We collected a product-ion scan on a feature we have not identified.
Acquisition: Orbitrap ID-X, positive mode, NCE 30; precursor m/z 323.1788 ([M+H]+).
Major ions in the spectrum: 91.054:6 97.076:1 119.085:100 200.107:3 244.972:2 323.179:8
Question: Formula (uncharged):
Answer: C17H26N2O2S
Question: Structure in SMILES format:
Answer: Cc1ccc(C)c(CN2CCCC(NS(=O)(=O)C3CC3)C2)c1
Question: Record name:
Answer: N-{1-[(2,5-dimethylphenyl)methyl]piperidin-3-yl}cyclopropanesulfonamide
